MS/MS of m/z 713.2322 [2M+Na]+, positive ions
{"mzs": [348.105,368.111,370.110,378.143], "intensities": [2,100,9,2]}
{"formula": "C16H21F2NO3S", "precursor_ion": "C32H42F4N2NaO6S2+", "instrument": "Bruker timsTOF Pro 2", "collision_energy": "stepped 20/40/60 eV", "ccs": "253.0"}
